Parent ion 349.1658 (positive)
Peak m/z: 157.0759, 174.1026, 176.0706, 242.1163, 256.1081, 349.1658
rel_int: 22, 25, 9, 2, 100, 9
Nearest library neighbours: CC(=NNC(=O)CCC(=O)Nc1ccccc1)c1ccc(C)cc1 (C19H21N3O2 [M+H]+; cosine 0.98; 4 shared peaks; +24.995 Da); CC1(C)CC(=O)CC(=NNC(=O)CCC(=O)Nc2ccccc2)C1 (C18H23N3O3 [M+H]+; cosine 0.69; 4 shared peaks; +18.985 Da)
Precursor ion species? [M+H]+
Formula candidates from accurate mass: C20H20N4O2 (-0.3 ppm), C11H22FN8O2P (-0.6 ppm), C9H25FN6O5S (-1.7 ppm), C14H26Cl2N6 (-3.1 ppm), C15H20F4N4O (+3.4 ppm); 31 CHNOPSFCl formulas within 5 ppm
Which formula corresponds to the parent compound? C20H20N4O2
Give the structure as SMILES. Cc1[nH]c2ccccc2c1C=NNC(=O)CCC(=O)Nc1ccccc1
Instrument: Orbitrap ID-X
Which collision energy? 20% (normalized)
